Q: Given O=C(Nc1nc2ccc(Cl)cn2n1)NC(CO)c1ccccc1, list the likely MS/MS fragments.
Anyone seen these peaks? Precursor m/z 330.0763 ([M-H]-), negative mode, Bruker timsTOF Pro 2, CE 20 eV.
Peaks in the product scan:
strong (>30%): 162.0552 167.0136
medium (5-30%): 104.0494 [C7H6N-] 132.0445 [C8H6NO-]
